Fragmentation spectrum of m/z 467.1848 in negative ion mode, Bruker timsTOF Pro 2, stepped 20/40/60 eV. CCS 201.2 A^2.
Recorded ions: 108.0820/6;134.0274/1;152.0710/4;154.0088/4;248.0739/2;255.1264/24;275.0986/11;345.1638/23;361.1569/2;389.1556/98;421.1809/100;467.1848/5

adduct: [M+HCOO]-
neutral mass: 422.1875
formula: C21H30N2O5S
smiles: COC(=O)C1(NC(=O)CCc2ccc(S(=O)(=O)N3CCCC3)cc2)CCCCC1
name: methyl 1-{3-[4-(pyrrolidine-1-sulfonyl)phenyl]propanamido}cyclohexane-1-carboxylate
